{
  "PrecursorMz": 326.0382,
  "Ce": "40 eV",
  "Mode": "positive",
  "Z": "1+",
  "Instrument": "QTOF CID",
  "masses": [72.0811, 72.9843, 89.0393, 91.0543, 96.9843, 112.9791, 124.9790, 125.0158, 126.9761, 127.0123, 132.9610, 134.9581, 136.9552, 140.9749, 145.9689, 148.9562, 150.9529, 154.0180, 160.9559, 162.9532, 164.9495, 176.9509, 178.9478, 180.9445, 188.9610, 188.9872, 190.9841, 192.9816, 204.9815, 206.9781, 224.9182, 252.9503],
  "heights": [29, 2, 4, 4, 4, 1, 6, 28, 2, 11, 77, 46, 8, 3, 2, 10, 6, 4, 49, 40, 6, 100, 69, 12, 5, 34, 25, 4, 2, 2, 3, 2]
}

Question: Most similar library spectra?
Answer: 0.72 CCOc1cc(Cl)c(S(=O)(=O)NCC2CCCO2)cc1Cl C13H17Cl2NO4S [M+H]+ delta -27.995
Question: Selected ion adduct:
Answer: [M+H]+
Question: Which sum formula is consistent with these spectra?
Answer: C12H17Cl2NO3S
Question: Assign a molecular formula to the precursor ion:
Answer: C12H18Cl2NO3S+
Question: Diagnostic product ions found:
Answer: 125.0158 = chlorobenzyl
Question: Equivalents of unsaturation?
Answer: 4
Question: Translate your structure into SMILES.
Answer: CCOc1cc(Cl)c(S(=O)(=O)N(CC)CC)cc1Cl
